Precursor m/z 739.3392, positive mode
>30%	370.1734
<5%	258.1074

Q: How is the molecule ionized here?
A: [2M+H]+
Q: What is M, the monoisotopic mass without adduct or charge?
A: 369.1664
Q: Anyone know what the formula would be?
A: C18H22F3N3O2
Q: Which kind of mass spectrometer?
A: Bruker timsTOF Pro 2
Q: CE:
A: 20 eV
Q: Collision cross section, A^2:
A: 281.9
